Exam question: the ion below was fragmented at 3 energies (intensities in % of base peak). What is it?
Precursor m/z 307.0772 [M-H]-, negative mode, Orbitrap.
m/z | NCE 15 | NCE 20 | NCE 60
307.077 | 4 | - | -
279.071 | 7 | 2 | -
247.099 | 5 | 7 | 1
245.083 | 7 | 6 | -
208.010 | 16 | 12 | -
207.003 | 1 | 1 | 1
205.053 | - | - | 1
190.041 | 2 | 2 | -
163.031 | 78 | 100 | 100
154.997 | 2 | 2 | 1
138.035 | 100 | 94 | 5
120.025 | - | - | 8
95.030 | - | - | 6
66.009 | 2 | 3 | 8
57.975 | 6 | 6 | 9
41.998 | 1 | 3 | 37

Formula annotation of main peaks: 41.998 CNO-. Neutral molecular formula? C12H13FN6OS. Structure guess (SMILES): CCCn1nnc(NC(=S)NC(=O)c2ccc(F)cc2)n1.
